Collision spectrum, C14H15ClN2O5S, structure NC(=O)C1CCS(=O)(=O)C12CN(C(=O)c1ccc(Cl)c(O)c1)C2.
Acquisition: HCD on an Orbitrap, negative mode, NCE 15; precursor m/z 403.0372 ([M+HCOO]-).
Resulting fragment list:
170.0009 / 7 "C7H5ClNO2-", 291.0539 / 11 "C14H12ClN2O3-", 293.0695 / 7 "C14H14ClN2O3-", 357.0312 / 100 "C14H14ClN2O5S-"
